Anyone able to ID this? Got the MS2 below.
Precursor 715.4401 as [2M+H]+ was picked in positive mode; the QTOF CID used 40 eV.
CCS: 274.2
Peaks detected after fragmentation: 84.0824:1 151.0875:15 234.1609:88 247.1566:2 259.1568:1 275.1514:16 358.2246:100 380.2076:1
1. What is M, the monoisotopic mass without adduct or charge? 357.2165
2. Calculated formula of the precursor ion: C38H55N10O4+
3. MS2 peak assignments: 358.2246 C19H28N5O2+; 234.1609 C13H20N3O+; 151.0875 C8H11N2O+
4. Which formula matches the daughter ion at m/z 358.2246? C19H28N5O2+
5. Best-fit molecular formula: C19H27N5O2
6. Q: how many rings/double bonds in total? 9
7. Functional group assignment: amide, piperidine, pyrazole
8. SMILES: CC(C)(C)c1cc(C(=O)N2CCCCC2c2nnc(C3CCC3)o2)[nH]n1
